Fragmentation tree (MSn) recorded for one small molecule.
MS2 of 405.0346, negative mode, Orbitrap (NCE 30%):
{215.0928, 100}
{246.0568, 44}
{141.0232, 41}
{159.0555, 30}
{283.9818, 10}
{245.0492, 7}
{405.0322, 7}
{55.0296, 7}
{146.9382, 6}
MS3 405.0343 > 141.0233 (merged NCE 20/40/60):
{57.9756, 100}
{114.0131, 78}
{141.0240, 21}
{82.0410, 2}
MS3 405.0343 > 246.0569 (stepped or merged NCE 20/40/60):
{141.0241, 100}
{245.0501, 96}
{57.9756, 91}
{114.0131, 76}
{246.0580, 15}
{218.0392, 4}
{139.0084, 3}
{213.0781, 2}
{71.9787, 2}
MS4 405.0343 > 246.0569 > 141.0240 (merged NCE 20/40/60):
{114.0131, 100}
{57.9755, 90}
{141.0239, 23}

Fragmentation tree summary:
C18H15Cl2N4OS- -(C14H10Cl2O)-> C4H5N4S-
adduct: [M-H]-
formula: C18H16Cl2N4OS
smiles: Cn1c(CNC(=O)c2ccccc2)nnc1SCc1ccc(Cl)c(Cl)c1
name: N-({5-[(3,4-dichlorobenzyl)sulfanyl]-4-methyl-4H-1,2,4-triazol-3-yl}methyl)benzamide
